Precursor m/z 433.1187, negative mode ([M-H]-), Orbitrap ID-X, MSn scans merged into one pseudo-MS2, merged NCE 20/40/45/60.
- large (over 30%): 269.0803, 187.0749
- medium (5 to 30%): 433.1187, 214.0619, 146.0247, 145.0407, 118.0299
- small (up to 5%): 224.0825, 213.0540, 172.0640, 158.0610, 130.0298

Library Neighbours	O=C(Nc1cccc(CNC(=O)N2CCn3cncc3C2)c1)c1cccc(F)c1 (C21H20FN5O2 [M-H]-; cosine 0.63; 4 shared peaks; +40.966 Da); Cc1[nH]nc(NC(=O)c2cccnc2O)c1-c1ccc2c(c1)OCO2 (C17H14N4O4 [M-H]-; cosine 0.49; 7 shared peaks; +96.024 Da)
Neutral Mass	434.1260
Candidate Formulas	C19H22N4O6S (-0.1 ppm), C15H24ClF4N4O2P (-0.4 ppm), C15H25ClF2N2O8 (-1.8 ppm), C17H33ClFO3PS2 (-5.0 ppm); 125 CHNOPSFCl formulas within 5 ppm
Formula	C19H22N4O6S
Fragments	146.0247 C8H4NO2-, 145.0407 C8H5N2O-, 118.0299 C7H4NO-
Rdbe	11
Groups	lactam; methoxy; sulfonamide; benzene ring; morpholine; pyrazole
Smiles	n12nc(C)c(-c3ccc(OC)c(S(=O)(=O)N4CCOCC4)c3)c1NC(=O)CCC2=O
Name	3-[4-METHOXY-3-(MORPHOLINE-4-SULFONYL)PHENYL]-2-METHYL-4H,5H,6H,7H,8H-PYRAZOLO[1,5-A][1,3]DIAZEPINE-5,8-DIONE
